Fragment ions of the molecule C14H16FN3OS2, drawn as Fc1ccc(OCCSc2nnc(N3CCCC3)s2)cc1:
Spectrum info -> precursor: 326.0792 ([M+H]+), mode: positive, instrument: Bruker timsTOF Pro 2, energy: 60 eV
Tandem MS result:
**weak (up to 5%)** 74.0155	83.0289	87.0010	100.0092	101.0377	111.0610	130.0565	187.0242
**medium (5 to 30%)** 71.9905	75.0235	91.0546	95.0294	97.0763	101.0171	102.0375	109.0451	129.0488	188.0311
**strong (over 30%)** 70.0657	114.0376
CCS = 167.9
